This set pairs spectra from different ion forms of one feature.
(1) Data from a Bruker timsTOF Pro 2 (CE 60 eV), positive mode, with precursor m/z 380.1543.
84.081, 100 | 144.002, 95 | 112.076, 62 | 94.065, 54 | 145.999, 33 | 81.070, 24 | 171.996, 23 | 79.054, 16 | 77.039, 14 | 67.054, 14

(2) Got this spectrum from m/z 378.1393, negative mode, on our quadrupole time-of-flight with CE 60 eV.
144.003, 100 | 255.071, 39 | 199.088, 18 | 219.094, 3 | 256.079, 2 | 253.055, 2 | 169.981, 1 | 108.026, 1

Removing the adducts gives 379.1470 from 380.1543 as [M+H]+, 379.1466 from 378.1393 as [M-H]-.
1. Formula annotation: C19H23ClFN3O2
2. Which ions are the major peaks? from the [M+H]+ precursor, 144.002 C6H4ClFN+, 112.076 C6H10NO+, 94.065 C6H8N+, 84.081 C5H10N+, 81.070 C6H9+
3. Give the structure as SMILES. O=C(Nc1ccc(F)c(Cl)c1)C1CCN(C(=O)NC2CC3CC3C2)CC1
4. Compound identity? N1-{bicyclo[3.1.0]hexan-3-yl}-N4-(3-chloro-4-fluorophenyl)piperidine-1,4-dicarboxamide
